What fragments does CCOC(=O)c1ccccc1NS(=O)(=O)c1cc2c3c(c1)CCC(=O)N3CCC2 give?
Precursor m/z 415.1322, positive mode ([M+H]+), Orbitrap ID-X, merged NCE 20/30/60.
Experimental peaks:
120.0441 24 (C7H6NO+) | 144.0803 27 (C10H10N+) | 186.0912 54 (C12H12NO+) | 187.0987 20 (C12H13NO+) | 202.0861 48 | 204.1017 12 | 250.0531 100 (C12H12NO3S+) | 369.0905 20 (C19H17N2O4S+)
